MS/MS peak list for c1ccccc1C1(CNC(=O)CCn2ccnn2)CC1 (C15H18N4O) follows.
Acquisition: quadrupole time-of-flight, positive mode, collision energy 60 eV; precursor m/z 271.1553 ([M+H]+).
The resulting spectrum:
STRONG, over 30% | 91.055; 103.055
MEDIUM, 5 to 30% | 77.040; 115.055; 116.063; 128.063; 129.070
WEAK, up to 5% | 131.087
CCS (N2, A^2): 160.9
